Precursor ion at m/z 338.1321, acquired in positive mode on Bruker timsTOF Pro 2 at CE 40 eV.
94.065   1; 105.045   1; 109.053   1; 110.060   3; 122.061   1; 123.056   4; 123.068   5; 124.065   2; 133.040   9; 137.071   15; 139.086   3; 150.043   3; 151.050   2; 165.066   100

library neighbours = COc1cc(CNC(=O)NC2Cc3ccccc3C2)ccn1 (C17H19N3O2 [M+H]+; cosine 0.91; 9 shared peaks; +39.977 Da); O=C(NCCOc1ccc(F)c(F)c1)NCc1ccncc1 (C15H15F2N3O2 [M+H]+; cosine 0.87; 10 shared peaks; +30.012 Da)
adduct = [M+H]+
neutral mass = 337.1238
formula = C16H17F2N3O3
precursor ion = C16H18F2N3O3+
groups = methoxy; urea; benzene ring; pyridine; aryl fluoride
smiles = COc1cc(CNC(=O)NCCOc2ccc(F)c(F)c2)ccn1
name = 1-[2-(3,4-difluorophenoxy)ethyl]-3-[(2-methoxypyridin-4-yl)methyl]urea
